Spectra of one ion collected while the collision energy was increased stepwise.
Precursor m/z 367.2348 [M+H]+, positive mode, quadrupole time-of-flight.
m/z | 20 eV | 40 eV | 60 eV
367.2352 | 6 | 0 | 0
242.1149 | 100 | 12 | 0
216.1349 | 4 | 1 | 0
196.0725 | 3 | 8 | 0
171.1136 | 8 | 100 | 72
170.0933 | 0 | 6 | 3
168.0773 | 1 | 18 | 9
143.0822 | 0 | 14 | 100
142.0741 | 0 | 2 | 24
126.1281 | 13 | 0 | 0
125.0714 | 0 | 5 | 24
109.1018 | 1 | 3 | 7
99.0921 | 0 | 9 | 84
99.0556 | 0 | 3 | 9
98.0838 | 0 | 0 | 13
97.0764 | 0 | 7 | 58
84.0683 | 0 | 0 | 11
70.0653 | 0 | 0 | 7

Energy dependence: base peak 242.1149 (C10H16N3O4+) at low CE -> 143.0822 (C6H11N2O2+) at high CE.
Assign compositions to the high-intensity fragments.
242.1149 C10H16N3O4+, 171.1136 C8H15N2O2+, 168.0773 C7H10N3O2+, 143.0822 C6H11N2O2+, 142.0741 C6H10N2O2+, 126.1281 C8H16N+, 125.0714 C6H9N2O+, 99.0921 C5H11N2+
Neutral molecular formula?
C18H30N4O4
Proposed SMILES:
CCOC(=O)N1CCN(CC(=O)NC(=O)NCCC2=CCCCC2)CC1
Name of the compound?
ethyl 4-[2-({[2-(cyclohex-1-en-1-yl)ethyl]carbamoyl}amino)-2-oxoethyl]piperazine-1-carboxylate
